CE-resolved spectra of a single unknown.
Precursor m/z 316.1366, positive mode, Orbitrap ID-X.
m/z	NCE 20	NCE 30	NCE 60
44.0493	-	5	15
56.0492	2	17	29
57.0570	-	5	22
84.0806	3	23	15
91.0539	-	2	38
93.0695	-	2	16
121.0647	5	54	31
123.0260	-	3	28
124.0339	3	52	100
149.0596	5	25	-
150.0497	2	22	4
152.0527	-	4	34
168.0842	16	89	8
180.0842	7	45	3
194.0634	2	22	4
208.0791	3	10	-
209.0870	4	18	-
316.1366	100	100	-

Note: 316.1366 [C18H22NO2S+] is the top peak at low CE, replaced by 124.0339 [C7H8S+] once the energy is high.
Adduct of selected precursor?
[M+H]+
Major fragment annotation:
209.0870 C11H15NOS+, 194.0634 C10H12NOS+, 180.0842 C10H14NS+, 168.0842 C9H14NS+, 152.0527 C8H10NS+, 150.0497 C9H10S+, 149.0596 C9H9O2+, 124.0339 C7H8S+
Which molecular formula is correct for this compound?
C18H21NO2S
Which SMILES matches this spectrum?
Cc1ccccc1OCC(=O)N1CCC(c2ccsc2)CC1
